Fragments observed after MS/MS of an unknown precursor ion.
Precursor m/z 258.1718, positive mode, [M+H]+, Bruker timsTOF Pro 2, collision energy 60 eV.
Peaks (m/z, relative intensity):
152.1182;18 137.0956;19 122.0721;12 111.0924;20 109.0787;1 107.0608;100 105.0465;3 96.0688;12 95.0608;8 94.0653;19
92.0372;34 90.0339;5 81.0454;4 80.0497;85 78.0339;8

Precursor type [M+H]+; M(neutral) = 258.1718 - 1.0073 = 257.1645 Da.
How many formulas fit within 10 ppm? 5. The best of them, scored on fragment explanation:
C14H19N5 +1.9 ppm, 100%
C11H20FN5O -2.6 ppm, 99%
C13H24ClN3 -5.3 ppm, 54%
C13H23NO4 +7.1 ppm, 39%
Result: C14H19N5 (+1.9 ppm, RDBE 8). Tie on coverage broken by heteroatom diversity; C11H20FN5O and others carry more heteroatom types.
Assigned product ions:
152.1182 C8H14N3+, loss of C6H6N2
137.0956 C7H11N3+, loss of C7H9N2
122.0721 C6H8N3+, loss of C8H12N2
107.0608 C6H7N2+, loss of C8H13N3
94.0653 C6H8N+, loss of C8H12N4
92.0372 C5H4N2+, loss of C9H16N3
80.0497 C5H6N+, loss of C9H14N4
Note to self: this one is CCc1cc(N(C)Cc2ccc(N)nc2)nc(C)n1, C14H19N5.
